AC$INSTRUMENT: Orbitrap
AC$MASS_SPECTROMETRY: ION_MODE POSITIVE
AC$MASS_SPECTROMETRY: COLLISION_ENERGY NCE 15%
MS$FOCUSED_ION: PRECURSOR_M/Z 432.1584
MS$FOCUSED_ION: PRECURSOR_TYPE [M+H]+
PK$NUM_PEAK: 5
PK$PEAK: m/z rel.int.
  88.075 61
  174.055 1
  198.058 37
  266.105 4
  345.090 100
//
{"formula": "C21H25N3O5S", "fragments": "345.090 C17H17N2O4S+; 198.058 C9H12NO2S+; 88.075 C4H10NO+", "rdbe": "11", "smiles": "CC(C(=O)Nc1ccccc1C(=O)N1CCOCC1)N(c1ccccc1)S(C)(=O)=O"}
